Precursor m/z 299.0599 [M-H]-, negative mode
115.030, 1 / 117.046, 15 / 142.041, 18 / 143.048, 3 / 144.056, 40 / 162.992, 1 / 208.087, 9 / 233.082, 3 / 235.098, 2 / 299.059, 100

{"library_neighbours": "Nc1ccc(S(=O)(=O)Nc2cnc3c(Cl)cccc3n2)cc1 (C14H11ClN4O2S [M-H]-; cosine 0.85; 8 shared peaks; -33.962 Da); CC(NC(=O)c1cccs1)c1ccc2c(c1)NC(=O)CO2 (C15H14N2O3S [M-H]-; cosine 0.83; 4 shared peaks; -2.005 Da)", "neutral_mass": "300.0681", "candidate_formulas": "C11H10F2N4O4 (+0.6 ppm), C11H16ClF3N2S (-1.0 ppm), C14H12N4O2S (-3.1 ppm), C14H9FN4O3 (+4.4 ppm); 25 CHNOPSFCl formulas within 5 ppm", "formula": "C14H12N4O2S", "fragments": "144.056 C8H6N3-; 142.041 C8H4N3-", "class": "Organoheterocyclic compounds > Diazanaphthalenes > Benzodiazines", "smiles": "Nc1ccc(S(=O)(=O)Nc2cnc3ccccc3n2)cc1", "name": "sulfaquinoxaline", "instrument": "Orbitrap ID-X, MSn scans merged into one pseudo-MS2", "collision_energy": "stepped or merged NCE 20/40/45/60"}
